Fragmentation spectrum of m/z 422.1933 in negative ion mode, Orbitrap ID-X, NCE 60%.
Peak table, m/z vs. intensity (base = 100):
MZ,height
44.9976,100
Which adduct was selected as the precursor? [M+HCOO]-
Neutral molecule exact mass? 377.1951
Which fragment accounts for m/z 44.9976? CHO2-
State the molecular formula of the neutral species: C19H27N3O5
Total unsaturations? 8
Which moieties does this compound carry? ester, lactam, urea, benzene ring
Report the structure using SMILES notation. CCOC(=O)CCNC(=O)NCC1CC(=O)N(c2ccc(OCC)cc2)C1
